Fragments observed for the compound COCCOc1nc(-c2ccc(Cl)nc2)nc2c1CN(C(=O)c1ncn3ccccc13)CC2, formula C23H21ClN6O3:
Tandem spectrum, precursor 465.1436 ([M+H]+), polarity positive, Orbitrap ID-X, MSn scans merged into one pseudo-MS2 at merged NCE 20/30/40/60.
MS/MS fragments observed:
145.040=1.000, 90.033=0.487, 163.050=0.251, 117.044=0.212, 63.023=0.128, 135.055=0.126, 64.018=0.077, 65.038=0.042
